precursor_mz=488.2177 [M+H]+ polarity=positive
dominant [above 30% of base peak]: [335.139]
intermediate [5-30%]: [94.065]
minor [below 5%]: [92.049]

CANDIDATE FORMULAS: C28H29N3O5 (-0.6 ppm), C23H29F4N3O4 (+2.1 ppm), C21H31F6N3OS (+2.5 ppm), C19H28F3N9OS (+3.0 ppm), C16H32F3N9OS2 (-3.9 ppm); 111 CHNOPSFCl formulas within 5 ppm
FORMULA: C28H29N3O5
GROUPS: ester, lactam, ketone, methoxy, benzene ring, pyridine
SMILES: COC(=O)c1[nH]c(C)c(C(O)=C2C(=O)C(=O)N(Cc3cccnc3)C2c2ccc(C(C)C)cc2)c1C
INSTRUMENT: Orbitrap ID-X
COLLISION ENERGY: 30% (normalized)
